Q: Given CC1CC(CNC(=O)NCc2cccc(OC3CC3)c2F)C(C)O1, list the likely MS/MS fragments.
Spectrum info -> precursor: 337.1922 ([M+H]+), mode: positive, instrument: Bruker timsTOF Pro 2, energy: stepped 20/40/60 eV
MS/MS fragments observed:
30-100%: m/z 130.123 [C7H16NO+], 165.071 [C10H10FO+], 182.098 [C10H13FNO+], 337.192 [C18H26FN2O3+]
5-30%: m/z 112.112 [C7H14N+], 115.055 [C9H7+], 237.104 [C12H14FN2O2+], 319.182 [C18H24FN2O2+]
